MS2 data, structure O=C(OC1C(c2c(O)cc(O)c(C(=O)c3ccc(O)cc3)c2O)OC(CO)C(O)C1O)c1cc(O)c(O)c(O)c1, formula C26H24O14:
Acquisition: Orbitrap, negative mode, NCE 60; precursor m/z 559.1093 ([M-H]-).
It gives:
<mzs>287.0550 269.0445 245.0447 201.0554 193.0140 175.0037 169.0143 167.0351 165.0195 161.0246 151.0038 149.0246 131.0140 125.0246 117.0348 93.0347</mzs>
<intensities>274 469 173 94 255 474 307 194 112 162 105 218 116 999 144 167</intensities>
<annotation>"C15H11O6-" "C15H9O5-" "C13H9O5-" "C12H9O3-" "C9H5O5-" "C9H3O4-" "C7H5O5-" "C8H7O4-" "C8H5O4-" "C9H5O3-" "C7H3O4-" "C8H5O3-" "C8H3O2-" "C6H5O3-" "" "C6H5O-"</annotation>
